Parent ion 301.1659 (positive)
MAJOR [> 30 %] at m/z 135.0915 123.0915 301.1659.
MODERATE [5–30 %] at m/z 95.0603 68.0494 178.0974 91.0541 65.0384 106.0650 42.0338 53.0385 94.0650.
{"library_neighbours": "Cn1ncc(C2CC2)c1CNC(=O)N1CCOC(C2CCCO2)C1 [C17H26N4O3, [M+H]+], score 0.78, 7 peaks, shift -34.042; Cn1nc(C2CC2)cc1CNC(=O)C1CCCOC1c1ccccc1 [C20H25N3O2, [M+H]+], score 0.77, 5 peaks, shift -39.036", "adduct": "[M+H]+", "formula": "C16H20N4O2", "smiles": "Cn1nc2c(c1CNC(=O)c1noc3c1CCCC3)CCC2", "instrument": "Orbitrap ID-X, MSn scans merged into one pseudo-MS2", "collision_energy": "NCE 20/30/40/60 merged"}
